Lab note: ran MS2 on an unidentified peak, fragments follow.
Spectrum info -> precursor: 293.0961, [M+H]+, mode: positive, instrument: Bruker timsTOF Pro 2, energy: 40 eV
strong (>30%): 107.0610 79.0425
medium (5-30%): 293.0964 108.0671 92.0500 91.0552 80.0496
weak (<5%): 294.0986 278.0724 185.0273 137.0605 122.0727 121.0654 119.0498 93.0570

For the [M+H]+ case the neutral comes to 293.0961 - 1.0073 = 292.0888 Da.
A 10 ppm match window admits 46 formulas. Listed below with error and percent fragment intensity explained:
C14H14ClFN4 -1.0 ppm, 99%
C12H10F2N6O +1.4 ppm, 99%
C14H16N2O3S +2.3 ppm, 99%
C9H11F3N6O2 -2.5 ppm, 99%
C10H16N2O8 -6.3 ppm, 99%
Fragment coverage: C14H16N2O3S equals C10H16N2O8. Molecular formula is C14H16N2O3S (+2.3 ppm, RDBE 8).
Given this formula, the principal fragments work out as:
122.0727 C8H10O+, loss of C6H7N2O2S
121.0654 C8H9O+, loss of C6H8N2O2S
107.0610 C6H7N2+, loss of C8H10O3S
93.0570 C6H7N+, loss of C8H10NO3S
92.0500 C6H6N+, loss of C8H11NO3S
91.0552 C7H7+, loss of C7H10N2O3S
79.0425 C5H5N+, loss of C9H12NO3S
Explained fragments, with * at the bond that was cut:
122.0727 *c1ccc(OC)c(C)c1
121.0654 *c1ccc(OC)c(C)c1
107.0610 *NCc1cccnc1
93.0570 *Cc1cccnc1
The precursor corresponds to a C14H16N2O3S species with structure COc1ccc(S(=O)(=O)NCc2cccnc2)cc1C.
